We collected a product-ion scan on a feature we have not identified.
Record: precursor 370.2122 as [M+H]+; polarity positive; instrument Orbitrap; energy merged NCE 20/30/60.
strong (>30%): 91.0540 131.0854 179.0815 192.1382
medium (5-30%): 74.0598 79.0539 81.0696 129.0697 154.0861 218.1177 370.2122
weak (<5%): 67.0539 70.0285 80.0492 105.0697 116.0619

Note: [M+H]+ assumed; M = 370.2122 - 1.0073 = 369.2049 Da.
5 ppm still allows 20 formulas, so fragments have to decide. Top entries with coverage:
C21H27N3O3 -0.9 ppm, 100%
C16H28ClN7O +1.5 ppm, 94%
C15H28N7O2P +1.9 ppm, 100%
C14H24FN9O2 +3.3 ppm, 100%
C18H28FN3O4 -4.0 ppm, 100%
Fragment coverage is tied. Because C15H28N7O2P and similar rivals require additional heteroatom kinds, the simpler C21H27N3O3 is chosen (-0.9 ppm; RDBE 10).
Annotated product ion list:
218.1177 C13H16NO2+, loss of C8H12N2O
192.1382 C12H18NO+, loss of C9H10N2O2
179.0815 C9H11N2O2+, loss of C12H17NO
154.0861 C8H12NO2+, loss of C13H16N2O
131.0854 C10H11+, loss of C11H17N3O3
129.0697 C10H9+, loss of C11H19N3O3
91.0540 C7H7+, loss of C14H21N3O3; benzyl/tropylium
81.0696 C6H9+, loss of C15H19N3O3
79.0539 C6H7+, loss of C15H21N3O3
The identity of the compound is c1cccc(CCC2CN(C(=O)NCc3noc4c3CCCC4)CCO2)c1, formula C21H27N3O3.
